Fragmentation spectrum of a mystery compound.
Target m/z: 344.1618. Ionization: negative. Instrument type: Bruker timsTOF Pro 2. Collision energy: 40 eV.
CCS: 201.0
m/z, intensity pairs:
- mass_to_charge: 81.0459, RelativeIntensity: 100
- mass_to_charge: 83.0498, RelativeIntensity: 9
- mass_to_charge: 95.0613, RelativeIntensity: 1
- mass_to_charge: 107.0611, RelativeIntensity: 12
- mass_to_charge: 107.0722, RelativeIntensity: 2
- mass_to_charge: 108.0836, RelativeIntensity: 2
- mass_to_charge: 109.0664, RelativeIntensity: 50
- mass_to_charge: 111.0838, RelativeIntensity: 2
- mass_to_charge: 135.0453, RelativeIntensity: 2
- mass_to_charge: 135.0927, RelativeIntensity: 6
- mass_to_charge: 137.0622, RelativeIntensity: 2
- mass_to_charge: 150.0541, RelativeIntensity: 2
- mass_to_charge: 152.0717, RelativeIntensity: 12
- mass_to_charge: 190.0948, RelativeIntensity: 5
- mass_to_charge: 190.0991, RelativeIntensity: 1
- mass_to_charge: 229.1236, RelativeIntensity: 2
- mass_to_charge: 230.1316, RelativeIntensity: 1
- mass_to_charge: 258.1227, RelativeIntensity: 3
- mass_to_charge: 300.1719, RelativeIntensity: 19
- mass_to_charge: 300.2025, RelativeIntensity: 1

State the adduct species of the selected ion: [M-H]-
Characteristic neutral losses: CO2 (carbon dioxide) to 300.1719
From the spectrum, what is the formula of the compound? C18H23N3O4
Canonical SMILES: Cc1c(C(=O)O)cnn1C1CCN(C(=O)c2occc2C(C)C)CC1
